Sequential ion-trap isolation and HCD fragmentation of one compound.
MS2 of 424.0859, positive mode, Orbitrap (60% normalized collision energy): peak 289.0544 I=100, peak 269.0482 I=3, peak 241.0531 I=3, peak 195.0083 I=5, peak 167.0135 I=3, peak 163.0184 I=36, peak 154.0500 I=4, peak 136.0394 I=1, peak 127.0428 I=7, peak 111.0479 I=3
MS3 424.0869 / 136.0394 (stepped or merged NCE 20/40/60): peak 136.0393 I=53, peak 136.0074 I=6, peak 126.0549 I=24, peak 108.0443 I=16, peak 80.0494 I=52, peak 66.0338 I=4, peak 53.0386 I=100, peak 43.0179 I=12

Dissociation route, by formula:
C22H16ClFN3O3+, minus C15H10ClFN2O gives C7H6NO2+
{"adduct": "[M+H]+", "formula": "C22H15ClFN3O3", "smiles": "Cc1ccc(C(=O)Nc2ccc(Oc3ccnc4cc(Cl)ccc34)c(F)c2)c(=O)[nH]1"}
